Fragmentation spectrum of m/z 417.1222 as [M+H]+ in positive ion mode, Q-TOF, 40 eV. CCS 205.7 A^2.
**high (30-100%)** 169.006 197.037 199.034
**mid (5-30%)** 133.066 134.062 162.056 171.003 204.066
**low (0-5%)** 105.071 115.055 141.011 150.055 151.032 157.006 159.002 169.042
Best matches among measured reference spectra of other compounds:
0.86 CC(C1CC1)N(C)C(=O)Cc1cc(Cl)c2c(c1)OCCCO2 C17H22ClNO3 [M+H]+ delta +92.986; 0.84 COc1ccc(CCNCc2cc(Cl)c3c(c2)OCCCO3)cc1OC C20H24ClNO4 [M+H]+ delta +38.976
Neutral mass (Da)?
416.1139
Top-ranked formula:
C21H21ClN2O5
Determine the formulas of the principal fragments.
197.037 C10H10ClO2+; 169.006 C8H6ClO2+; 162.056 C9H8NO2+
Give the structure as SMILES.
c12cc(CNC(=O)CCN3C(=O)COc4ccccc43)cc(Cl)c1OCCCO2
